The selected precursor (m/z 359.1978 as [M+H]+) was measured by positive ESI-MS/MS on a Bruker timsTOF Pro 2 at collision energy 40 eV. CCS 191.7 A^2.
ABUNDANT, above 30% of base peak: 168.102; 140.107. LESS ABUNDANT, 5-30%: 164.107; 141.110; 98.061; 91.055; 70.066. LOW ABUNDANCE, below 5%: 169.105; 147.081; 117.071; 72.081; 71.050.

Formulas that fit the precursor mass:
C13H23F5N6 (+0.2 ppm), C16H33F2O2PS (-0.5 ppm), C20H26N2O4 (+3.5 ppm), C10H24F2N8O4 (+4.7 ppm); 54 CHNOPSFCl formulas within 10 ppm
Molecular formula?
C20H26N2O4
Can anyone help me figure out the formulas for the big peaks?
168.102 C9H14NO2+; 164.107 C10H14NO+; 147.081 C10H11O+; 140.107 C8H14NO+; 98.061 C5H8NO+; 91.055 C7H7+; 72.081 C4H10N+; 70.066 C4H8N+
Structure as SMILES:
COc1cccc(C2(NC(=O)C3CCC(C(=O)N4CCCC4)O3)CC2)c1
